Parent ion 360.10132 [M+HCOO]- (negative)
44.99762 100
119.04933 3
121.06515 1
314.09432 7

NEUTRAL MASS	315.1026
FORMULA	C18H18ClNO2
FRAGMENTS	314.09432 C18H17ClNO2-
NEUTRAL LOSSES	CH2O2 (formic acid from the adduct) to 314.09432
RDBE	10
SMILES	O=C(CCc1cccc(Cl)c1)NCC1COc2ccccc21
INSTRUMENT	Orbitrap ID-X
COLLISION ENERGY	NCE 15/20/60 merged
